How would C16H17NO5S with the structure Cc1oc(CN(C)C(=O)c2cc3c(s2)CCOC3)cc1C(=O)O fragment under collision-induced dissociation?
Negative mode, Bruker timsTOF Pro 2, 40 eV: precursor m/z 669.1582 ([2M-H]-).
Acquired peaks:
- above 30% of base peak: 290.0862 334.0747
- 5-30%: 137.0247 196.0421 236.0380
- below 5%: 150.0555
Collision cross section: 252.7
